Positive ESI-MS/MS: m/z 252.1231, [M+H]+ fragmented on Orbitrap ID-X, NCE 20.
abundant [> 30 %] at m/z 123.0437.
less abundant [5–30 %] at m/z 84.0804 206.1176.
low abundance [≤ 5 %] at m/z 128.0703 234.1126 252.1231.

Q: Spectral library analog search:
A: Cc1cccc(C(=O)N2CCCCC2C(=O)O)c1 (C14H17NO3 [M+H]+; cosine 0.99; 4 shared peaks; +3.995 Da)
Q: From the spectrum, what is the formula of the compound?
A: C13H17NO4
Q: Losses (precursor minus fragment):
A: CH2O2 (formic acid (or H2O + CO)) to 206.1176
Q: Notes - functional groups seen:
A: carboxylic acid, amide, piperidine, furan
Q: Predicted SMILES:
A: Cc1cc(C)c(C(=O)N2CCCCC2C(=O)O)o1
